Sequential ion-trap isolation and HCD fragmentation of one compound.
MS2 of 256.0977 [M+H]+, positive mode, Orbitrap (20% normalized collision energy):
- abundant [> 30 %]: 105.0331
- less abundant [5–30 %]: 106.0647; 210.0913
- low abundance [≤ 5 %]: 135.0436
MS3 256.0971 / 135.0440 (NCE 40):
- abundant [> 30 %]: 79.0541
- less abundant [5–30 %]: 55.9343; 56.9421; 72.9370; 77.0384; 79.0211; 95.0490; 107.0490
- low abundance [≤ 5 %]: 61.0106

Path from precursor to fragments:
C15H14NO3+, minus C7H7NO gives C8H7O2+
1. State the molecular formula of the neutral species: C15H13NO3
2. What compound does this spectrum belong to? (R)-2-Benzamido-2-phenylacetic acid
3. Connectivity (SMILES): O=C(NC(C(=O)O)c1ccccc1)c1ccccc1
